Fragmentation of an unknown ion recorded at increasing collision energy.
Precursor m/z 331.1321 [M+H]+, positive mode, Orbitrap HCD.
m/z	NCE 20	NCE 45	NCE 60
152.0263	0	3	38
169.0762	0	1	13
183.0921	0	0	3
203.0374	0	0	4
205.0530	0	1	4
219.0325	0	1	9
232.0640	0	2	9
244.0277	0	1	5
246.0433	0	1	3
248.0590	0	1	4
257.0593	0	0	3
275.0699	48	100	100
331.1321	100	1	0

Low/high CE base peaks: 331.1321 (C17H20ClN4O+) / 275.0699 (C13H12ClN4O+).
Propose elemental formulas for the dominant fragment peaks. 275.0699 C13H12ClN4O+. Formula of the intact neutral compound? C17H19ClN4O. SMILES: CCCCOc1nnc(C)c2c(C)n(-c3ccccc3Cl)nc12.
